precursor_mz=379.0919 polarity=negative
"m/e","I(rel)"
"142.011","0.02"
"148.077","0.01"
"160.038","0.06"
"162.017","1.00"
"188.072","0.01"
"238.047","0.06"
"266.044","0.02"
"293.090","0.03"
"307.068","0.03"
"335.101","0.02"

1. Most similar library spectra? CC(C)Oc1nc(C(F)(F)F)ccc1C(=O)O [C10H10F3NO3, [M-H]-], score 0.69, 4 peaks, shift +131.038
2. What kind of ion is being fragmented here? [M-H]-
3. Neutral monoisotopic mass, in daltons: 380.0984
4. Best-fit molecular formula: C18H15F3N2O4
5. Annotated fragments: 162.017 C6H3F3NO-
6. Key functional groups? carboxylic acid, amide, benzene ring, pyridine, pyrrolidine, trifluoromethyl
7. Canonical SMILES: O=C(O)C1CCCN1C(=O)c1ccc(Oc2ccc(C(F)(F)F)cn2)cc1
8. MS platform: Bruker timsTOF Pro 2
9. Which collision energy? 40 eV
10. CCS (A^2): 191.0
